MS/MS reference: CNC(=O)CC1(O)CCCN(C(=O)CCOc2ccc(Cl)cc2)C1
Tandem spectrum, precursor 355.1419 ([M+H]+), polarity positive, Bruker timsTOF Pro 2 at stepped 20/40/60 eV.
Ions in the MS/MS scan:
355.1424:0.59  337.1319:0.97  306.0897:0.06  209.1290:0.05  183.0212:0.06  173.1288:0.05  155.1186:1.00  141.0108:0.16  138.0924:0.23  137.1077:0.05  126.0921:0.12  124.0762:0.18  113.0157:0.05  110.9999:0.10  96.0814:0.97  82.0655:0.04  81.0705:0.06  80.0505:0.03  79.0546:0.03  77.0392:0.03
